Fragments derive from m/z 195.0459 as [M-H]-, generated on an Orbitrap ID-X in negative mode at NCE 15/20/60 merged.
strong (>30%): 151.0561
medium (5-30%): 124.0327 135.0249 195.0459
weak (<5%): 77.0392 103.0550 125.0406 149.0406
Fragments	151.0561 C9H8FO-; 135.0249 C8H4FO-; 124.0327 C7H5FO-
Neutral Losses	CO2 (carbon dioxide) to 151.0561
Formula	C10H9FO3
Smiles	O=C(O)C1COc2ccc(F)cc2C1
Name	6-Fluorochroman-3-carboxylic acid
